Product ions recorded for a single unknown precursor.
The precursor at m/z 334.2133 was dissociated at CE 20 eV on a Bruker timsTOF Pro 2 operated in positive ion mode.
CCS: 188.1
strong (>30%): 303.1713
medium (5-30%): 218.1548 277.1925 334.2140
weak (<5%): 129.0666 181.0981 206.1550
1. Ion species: [M+H]+
2. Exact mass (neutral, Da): 333.2052
3. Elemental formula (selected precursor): C18H28N3O3+
4. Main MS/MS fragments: 303.1713 C17H23N2O3+, 277.1925 C16H25N2O2+, 218.1548 C14H20NO+
5. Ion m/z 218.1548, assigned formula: C14H20NO+
6. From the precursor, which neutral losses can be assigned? CH5N (methylamine) to 303.1713
7. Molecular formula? C18H27N3O3
8. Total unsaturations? 7
9. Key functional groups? amide, tertiary amine, urea, benzene ring, piperidine
10. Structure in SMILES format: CNC(=O)NC(=O)CCN1CCC(Oc2cc(C)ccc2C)CC1
